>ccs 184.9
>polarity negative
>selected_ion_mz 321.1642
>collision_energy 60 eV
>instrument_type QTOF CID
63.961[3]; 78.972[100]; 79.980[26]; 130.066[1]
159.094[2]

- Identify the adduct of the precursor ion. [M-H]-
- Mass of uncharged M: 322.1715
- Formula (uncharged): C17H26N2O2S
- Which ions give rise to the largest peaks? 79.980 H2NO2S-; 78.972 HNO2S-; 63.961 O2S-
- Elucidated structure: CCCC(CCC)S(=O)(=O)NCCc1c[nH]c2ccccc12
